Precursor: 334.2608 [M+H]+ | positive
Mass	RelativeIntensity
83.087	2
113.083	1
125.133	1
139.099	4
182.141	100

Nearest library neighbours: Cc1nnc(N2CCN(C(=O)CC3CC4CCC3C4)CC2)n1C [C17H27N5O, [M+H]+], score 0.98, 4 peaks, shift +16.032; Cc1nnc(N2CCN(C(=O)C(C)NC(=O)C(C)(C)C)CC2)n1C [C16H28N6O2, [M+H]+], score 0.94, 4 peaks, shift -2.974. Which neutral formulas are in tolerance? C15H32FN5O2 (-1.4 ppm), C18H31N5O (+2.0 ppm), C17H35NO5 (+6.0 ppm); 7 CHNOPSFCl formulas within 10 ppm. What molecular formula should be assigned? C18H31N5O. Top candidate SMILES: Cc1nnc(N2CCN(C(=O)C3CC(C)CC(C)(C)C3)CC2)n1C. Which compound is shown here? 1-(4,5-dimethyl-4H-1,2,4-triazol-3-yl)-4-(3,3,5-trimethylcyclohexanecarbonyl)piperazine. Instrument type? Bruker timsTOF Pro 2. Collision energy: 40 eV. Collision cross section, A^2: 181.5.
